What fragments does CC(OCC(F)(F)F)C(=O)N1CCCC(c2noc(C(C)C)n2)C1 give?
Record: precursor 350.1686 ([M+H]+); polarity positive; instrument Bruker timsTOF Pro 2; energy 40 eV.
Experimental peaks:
质荷比 | 相对强度 %
:-: | :-:
222.161 | 11
196.145 | 41
194.129 | 3
180.114 | 4
167.119 | 3
152.119 | 6
137.072 | 4
135.092 | 5
127.087 | 3
127.037 | 36
126.103 | 100
124.087 | 6
109.076 | 8
95.061 | 3
84.081 | 2
CCS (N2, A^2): 170.4
